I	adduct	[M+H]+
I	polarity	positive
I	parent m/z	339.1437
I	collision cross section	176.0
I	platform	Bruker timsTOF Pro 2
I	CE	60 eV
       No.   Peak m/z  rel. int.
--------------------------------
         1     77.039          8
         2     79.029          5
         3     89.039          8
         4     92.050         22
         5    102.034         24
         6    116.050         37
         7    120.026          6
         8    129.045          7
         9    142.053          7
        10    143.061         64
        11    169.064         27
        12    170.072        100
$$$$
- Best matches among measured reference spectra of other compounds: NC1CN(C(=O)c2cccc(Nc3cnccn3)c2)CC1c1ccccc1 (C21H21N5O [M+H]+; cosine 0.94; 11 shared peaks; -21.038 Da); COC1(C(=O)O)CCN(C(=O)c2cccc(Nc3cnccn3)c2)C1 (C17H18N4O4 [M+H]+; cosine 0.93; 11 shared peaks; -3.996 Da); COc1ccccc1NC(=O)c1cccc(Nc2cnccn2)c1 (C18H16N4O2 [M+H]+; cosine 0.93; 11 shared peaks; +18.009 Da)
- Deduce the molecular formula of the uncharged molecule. C16H17F3N4O
- Formula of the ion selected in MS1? C16H18F3N4O+
- Label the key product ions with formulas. 170.072 C10H8N3+; 143.061 C9H7N2+; 142.053 C9H6N2+; 116.050 C8H6N+; 102.034 C7H4N+; 92.050 C6H6N+; 89.039 C7H5+; 77.039 C6H5+
- SMILES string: CCN(CCC(F)(F)F)C(=O)c1cccc(Nc2cnccn2)c1
- Name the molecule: N-ethyl-3-[(pyrazin-2-yl)amino]-N-(3,3,3-trifluoropropyl)benzamide
